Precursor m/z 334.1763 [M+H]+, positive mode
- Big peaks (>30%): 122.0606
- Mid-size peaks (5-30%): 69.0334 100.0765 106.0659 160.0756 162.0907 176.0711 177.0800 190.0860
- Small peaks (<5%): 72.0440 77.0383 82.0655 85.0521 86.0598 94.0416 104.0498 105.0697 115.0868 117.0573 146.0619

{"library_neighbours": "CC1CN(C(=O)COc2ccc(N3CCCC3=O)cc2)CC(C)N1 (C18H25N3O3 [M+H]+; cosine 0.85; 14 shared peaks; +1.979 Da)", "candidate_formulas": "C17H23N3O4 (+0.5 ppm), C12H24ClN7O2 (+3.1 ppm), C12H23F4N3O3 (+4.4 ppm), C15H20FN7O (-6.9 ppm); 33 CHNOPSFCl formulas within 10 ppm", "formula": "C17H23N3O4", "fragments": "177.0800 C10H11NO2+; 160.0756 C10H10NO+; 122.0606 C7H8NO+; 100.0765 C5H10NO+; 69.0334 C4H5O+", "groups": "amide, lactam, primary amine, benzene ring, morpholine", "smiles": "NCC1CN(C(=O)COc2ccc(N3CCCC3=O)cc2)CCO1", "instrument": "Bruker timsTOF Pro 2", "collision_energy": "60 eV", "ccs": "169.8"}
